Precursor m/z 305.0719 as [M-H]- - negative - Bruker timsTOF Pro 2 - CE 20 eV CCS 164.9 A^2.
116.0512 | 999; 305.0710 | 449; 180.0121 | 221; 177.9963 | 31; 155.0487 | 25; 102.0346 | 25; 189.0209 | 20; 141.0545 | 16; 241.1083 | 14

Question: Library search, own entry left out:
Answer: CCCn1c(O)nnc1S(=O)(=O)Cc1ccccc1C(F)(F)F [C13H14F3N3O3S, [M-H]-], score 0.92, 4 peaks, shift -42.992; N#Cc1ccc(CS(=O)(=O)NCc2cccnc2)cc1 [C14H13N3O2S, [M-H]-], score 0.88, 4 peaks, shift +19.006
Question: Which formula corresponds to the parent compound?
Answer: C13H14N4O3S
Question: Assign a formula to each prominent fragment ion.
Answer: 180.0121 C8H6NO2S-, 177.9963 C8H4NO2S-, 116.0512 C8H6N-
Question: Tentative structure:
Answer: CCCn1c(O)nnc1S(=O)(=O)Cc1ccccc1C#N
